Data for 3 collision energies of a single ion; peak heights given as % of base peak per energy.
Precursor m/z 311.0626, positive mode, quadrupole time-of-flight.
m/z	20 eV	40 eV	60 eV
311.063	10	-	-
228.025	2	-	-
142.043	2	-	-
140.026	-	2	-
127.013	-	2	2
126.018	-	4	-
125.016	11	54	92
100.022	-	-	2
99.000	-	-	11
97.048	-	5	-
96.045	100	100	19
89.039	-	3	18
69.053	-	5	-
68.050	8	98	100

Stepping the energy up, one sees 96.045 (C5H6NO+) lose its lead to 68.050 (C4H6N+).
Which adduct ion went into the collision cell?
[M+H]+
Identify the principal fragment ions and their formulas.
125.016 C7H6Cl+; 96.045 C5H6NO+; 89.039 C7H5+; 68.050 C4H6N+
What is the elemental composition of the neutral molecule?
C14H15ClN2O2S
Annotated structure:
Cc1nocc1CSCC(=O)NCc1cccc(Cl)c1
